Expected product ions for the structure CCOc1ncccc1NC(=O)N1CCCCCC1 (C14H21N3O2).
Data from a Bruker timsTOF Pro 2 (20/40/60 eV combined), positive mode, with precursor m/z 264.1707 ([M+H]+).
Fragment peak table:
INTENSE [>30%] at m/z 137.035 [C6H5N2O2+] 165.067 [C8H9N2O2+] 264.171 [C14H22N3O2+].
MODERATE [5-30%] at m/z 91.030 [C5H3N2+] 100.113 [C6H14N+] 119.025 [C6H3N2O+] 126.092 [C7H12NO+] 218.130 [C12H16N3O+].
